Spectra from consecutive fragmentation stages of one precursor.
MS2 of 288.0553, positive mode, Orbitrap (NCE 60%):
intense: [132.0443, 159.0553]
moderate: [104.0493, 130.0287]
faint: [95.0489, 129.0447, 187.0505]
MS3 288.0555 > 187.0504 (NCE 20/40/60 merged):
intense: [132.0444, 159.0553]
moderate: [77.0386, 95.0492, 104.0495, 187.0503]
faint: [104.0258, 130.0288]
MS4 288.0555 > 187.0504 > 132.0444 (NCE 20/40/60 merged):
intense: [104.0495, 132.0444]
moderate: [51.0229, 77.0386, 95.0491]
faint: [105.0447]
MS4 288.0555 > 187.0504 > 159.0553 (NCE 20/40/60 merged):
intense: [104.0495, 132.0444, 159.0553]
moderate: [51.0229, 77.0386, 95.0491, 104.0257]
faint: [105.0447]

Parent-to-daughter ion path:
C12H10N5O2S+ -(C2H3N3S)-> C10H7N2O2+ -(C2HNO)-> C8H6NO+
C12H10N5O2S+ -(C2H3N3S)-> C10H7N2O2+ -(CO)-> C9H7N2O+
{"adduct": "[M+H]+", "formula": "C12H9N5O2S", "smiles": "c12ccccc1c(=O)n(CC(=O)Nc1nncs1)nc2"}
